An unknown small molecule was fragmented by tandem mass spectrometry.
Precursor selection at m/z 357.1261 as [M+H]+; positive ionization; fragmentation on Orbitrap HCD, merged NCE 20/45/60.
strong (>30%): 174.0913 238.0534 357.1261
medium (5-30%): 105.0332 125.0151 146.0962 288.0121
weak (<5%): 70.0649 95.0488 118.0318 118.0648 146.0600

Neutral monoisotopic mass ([M+H]+): 357.1261 - 1.0073 = 356.1188 Da
Of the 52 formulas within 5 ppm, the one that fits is C19H20N2O3S (-1.8 ppm, RDBE 11).
Can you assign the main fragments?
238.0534 C11H12NO3S+, loss of C8H9N
146.0600 C9H8NO+, loss of C10H13NO2S
118.0318 C4H8NOS+, loss of C15H13NO2
105.0332 C7H5O+, loss of C12H16N2O2S; benzoyl
Cleavage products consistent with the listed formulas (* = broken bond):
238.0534 *C(=O)c1ccc(S(=O)(=O)N2CCCC2)cc1
146.0600 *C(=O)N1CCc2ccccc21
105.0332 *C(=O)c1ccc(*)cc1
Solution: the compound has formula C19H20N2O3S and SMILES C1CCCN1S(=O)(=O)c1ccc(C(=O)N2CCc3ccccc32)cc1.
